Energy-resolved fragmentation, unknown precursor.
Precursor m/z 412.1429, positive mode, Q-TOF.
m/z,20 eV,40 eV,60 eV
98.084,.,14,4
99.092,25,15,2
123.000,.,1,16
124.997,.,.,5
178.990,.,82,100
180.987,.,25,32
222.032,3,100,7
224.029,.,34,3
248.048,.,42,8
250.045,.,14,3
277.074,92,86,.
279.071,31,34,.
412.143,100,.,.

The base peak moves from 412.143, C22H23ClN3O3+, at the lowest energy to 178.990, C9H4ClO2+, at the highest.
adduct	[M+H]+
fragments	277.074 C14H14ClN2O2+, 248.048 C13H11ClNO2+, 222.032 C11H9ClNO2+, 178.990 C9H4ClO2+, 123.000 C7H4Cl+, 99.092 C5H11N2+, 98.084 C5H10N2+
formula	C22H22ClN3O3
smiles	Cc1ccc(NC(=O)CN2CCN(C(=O)c3cc4cc(Cl)ccc4o3)CC2)cc1
